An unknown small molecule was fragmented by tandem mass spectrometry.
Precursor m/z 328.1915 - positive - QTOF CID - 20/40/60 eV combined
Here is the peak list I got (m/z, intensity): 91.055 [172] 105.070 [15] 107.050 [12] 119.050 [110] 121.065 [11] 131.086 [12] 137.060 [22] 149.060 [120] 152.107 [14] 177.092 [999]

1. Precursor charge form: [M+H]+
2. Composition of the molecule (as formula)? C20H25NO3
3. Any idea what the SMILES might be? COCc1ccccc1CNC(C)c1ccc2c(c1)OCCCO2
